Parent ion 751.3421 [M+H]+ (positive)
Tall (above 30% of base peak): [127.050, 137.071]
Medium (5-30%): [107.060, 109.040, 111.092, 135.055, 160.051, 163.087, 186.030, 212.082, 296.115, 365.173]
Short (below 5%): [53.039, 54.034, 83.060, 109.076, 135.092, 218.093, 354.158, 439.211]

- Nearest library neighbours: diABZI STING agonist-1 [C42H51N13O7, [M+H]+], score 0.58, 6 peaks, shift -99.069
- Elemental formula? C37H42N12O6
- Main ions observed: 137.071 C7H9N2O+; 135.055 C7H7N2O+; 109.040 C5H5N2O+
- Proposed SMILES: CCn1nc(C)cc1C(=O)Nc1nc2cc(C(N)=O)ccc2n1CC=CCn1c(NC(=O)c2cc(C)nn2CC)nc2cc(C(N)=O)cc(OCCCO)c21
- What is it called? STING agonist-3
- Instrument: Orbitrap ID-X, MSn scans merged into one pseudo-MS2
- Collision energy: merged NCE 20/30/40/60
